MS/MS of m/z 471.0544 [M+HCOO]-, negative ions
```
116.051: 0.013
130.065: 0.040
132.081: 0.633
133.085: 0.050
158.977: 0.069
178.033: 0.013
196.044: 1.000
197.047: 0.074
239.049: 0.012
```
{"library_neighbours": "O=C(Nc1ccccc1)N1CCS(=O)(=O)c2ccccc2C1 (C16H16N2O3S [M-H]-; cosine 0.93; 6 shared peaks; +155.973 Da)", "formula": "C19H20Cl2N2O3S", "fragments": "196.044 C9H10NO2S-, 158.977 C7H5Cl2-, 132.081 C9H10N-, 130.065 C9H8N-", "name": "N-[1-(2,4-dichlorophenyl)propan-2-yl]-1,1-dioxo-2,3,4,5-tetrahydro-1lambda6,4-benzothiazepine-4-carboxamide", "smiles": "CC(Cc1ccc(Cl)cc1Cl)NC(=O)N1CCS(=O)(=O)c2ccccc2C1", "instrument": "Bruker timsTOF Pro 2", "collision_energy": "40 eV", "ccs": "195.1"}
